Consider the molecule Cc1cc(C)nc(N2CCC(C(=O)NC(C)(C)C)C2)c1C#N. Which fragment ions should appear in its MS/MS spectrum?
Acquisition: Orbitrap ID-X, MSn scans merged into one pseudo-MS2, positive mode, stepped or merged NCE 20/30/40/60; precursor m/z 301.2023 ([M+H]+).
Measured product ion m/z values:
228.113 : 100 <C13H14N3O+> | 210.102 : 47 <C13H12N3+> | 245.140 : 40 <C13H17N4O+> | 301.202 : 38 <C17H25N4O+> | 190.110 : 23 | 200.118 : 15 <C12H14N3+> | 219.149 : 15 | 104.049 : 10 <C7H6N+> | 160.087 : 9 <C9H10N3+> | 183.092 : 8 <C12H11N2+> | 149.071 : 8 | 131.060 : 8 <C8H7N2+> | 57.070 : 5 <C4H9+> | 53.039 : 5 <C4H5+> | 175.087 : 4 | 227.129 : 4 <C13H15N4+> | 95.049 : 4 <C6H7O+> | 84.081 : 4 <C5H10N+> | 173.107 : 3 <C11H13N2+> | 148.087 : 3 <C8H10N3+>.
